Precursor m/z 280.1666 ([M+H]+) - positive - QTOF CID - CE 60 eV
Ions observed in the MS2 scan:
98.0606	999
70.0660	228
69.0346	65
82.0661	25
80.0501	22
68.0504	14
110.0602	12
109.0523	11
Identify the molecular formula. C14H21N3O3. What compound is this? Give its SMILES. CN(C)C(CNC(=O)CN1CCCC1=O)c1ccco1.
